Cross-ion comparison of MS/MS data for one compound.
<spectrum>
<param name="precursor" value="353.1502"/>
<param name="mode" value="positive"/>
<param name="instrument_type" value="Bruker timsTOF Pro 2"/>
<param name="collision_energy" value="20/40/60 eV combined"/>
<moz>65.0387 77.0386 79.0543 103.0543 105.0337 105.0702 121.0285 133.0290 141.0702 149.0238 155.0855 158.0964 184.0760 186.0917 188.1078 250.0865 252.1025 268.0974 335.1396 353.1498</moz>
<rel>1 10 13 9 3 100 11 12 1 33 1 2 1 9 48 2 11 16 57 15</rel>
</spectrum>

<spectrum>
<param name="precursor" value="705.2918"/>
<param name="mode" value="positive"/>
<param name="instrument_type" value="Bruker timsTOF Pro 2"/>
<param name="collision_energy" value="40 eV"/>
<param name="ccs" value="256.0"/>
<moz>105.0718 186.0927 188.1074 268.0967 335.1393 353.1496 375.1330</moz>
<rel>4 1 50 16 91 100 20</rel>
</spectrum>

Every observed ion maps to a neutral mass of 352.1429 from 353.1502 as [M+H]+; 352.1423 from 705.2918 as [2M+H]+.
FORMULA: C20H20N2O4
FRAGMENTS: from the [M+H]+ precursor, 335.1396 C20H19N2O3+; 268.0974 C16H14NO3+; 188.1078 C12H14NO+; 149.0238 C8H5O3+; 105.0702 C8H9+
SMILES: O=C(O)c1cccc(C(=O)NCc2cccc(CN3CCCC3=O)c2)c1
NAME: 3-[({3-[(2-oxopyrrolidin-1-yl)methyl]phenyl}methyl)carbamoyl]benzoic acid
